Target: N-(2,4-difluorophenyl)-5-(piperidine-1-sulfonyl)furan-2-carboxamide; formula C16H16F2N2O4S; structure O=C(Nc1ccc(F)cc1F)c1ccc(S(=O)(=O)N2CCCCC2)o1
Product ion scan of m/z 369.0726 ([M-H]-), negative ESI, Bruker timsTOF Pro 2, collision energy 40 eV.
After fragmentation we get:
150.0924:100 200.0150:70 148.0442:34 212.0381:29 136.0204:27 154.0107:26 172.0202:15 134.0051:14 148.0772:7 329.0603:6 349.0657:6 108.0456:6 202.0304:4 82.0297:4 121.0670:3 63.9619:3
Ion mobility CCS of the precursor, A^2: 180.7
